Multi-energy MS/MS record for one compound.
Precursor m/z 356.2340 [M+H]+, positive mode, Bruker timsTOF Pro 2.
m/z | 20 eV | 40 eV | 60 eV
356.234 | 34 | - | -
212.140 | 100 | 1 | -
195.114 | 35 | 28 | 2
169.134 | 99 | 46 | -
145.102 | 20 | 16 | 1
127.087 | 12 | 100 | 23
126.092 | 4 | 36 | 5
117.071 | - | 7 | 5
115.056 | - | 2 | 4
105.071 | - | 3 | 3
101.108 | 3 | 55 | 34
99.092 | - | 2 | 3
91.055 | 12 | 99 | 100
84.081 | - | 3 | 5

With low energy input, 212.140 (C10H18N3O2+) is the prominent product ion; with high energy input, 91.055 (C7H7+) is.
Formula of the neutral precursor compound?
C21H29N3O2
Name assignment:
4-cyclopropanecarbonyl-N-(1-cyclopropyl-2-phenylethyl)-1,4-diazepane-1-carboxamide
Which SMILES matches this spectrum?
O=C(NC(Cc1ccccc1)C1CC1)N1CCCN(C(=O)C2CC2)CC1
